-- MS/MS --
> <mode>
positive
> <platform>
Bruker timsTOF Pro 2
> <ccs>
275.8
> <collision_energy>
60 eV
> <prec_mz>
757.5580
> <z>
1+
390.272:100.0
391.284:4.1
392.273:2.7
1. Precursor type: [2M+Na]+
2. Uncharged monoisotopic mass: 367.2835
3. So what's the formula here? C20H37N3O3
4. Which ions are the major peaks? 390.272 C20H37N3NaO3+
